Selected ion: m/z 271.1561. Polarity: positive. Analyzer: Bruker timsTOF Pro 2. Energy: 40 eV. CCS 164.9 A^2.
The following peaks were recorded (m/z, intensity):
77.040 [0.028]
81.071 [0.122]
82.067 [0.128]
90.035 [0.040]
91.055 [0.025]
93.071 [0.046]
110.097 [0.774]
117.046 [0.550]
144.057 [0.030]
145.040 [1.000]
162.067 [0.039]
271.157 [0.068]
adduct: [M+H]+
neutral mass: 270.1481
precursor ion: C15H19N4O+
fragments: 145.040 C8H5N2O+, 117.046 C7H5N2+, 110.097 C7H12N+
formula: C15H18N4O
rdbe: 9
groups: amide; secondary amine; pyrrolidine; pyrimidine
smiles: O=C(NC12CCCC1NCC2)c1cc2cccn2cn1
name: N-{octahydrocyclopenta[b]pyrrol-3a-yl}pyrrolo[1,2-c]pyrimidine-3-carboxamide
